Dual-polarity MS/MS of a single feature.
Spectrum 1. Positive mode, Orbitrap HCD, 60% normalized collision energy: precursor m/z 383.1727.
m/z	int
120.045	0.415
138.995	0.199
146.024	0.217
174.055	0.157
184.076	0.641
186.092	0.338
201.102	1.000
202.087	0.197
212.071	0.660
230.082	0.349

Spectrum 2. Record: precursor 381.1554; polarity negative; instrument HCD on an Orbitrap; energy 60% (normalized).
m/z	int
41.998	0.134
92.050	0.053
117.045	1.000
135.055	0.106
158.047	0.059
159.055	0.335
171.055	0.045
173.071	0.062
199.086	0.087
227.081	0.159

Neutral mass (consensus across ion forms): 382.1654 from 383.1727 as [M+H]+, 382.1627 from 381.1554 as [M-H]-
Q: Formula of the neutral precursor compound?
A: C20H22N4O4
Q: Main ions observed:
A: from the [M+H]+ precursor, 230.082 C13H12NO3+, 212.071 C13H10NO2+, 201.102 C12H13N2O+, 184.076 C12H10NO+, 120.045 C7H6NO+
Q: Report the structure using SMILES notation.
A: NC(=O)c1ccccc1NC(=O)CCCCC(=O)Nc1ccccc1C(N)=O
